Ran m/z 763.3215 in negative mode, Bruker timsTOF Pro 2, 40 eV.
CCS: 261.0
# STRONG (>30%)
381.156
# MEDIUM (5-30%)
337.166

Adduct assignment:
[2M-H]-
Molecular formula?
C20H22N4O4
